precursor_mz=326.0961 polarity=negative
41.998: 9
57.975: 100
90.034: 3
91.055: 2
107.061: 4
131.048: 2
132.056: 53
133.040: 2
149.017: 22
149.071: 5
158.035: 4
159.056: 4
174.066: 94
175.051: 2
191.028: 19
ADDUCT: [M-H]-
NEUTRAL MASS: 327.1041
FORMULA: C17H17N3O2S
FRAGMENTS: 191.028 C9H7N2OS-; 149.071 C8H9N2O-; 149.017 C7H5N2S-; 57.975 CNS-; 41.998 CNO-
SMILES: CC(=O)Nc1cccc(NC(=S)NC(=O)Cc2ccccc2)c1
INSTRUMENT: Orbitrap ID-X
COLLISION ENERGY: NCE 60
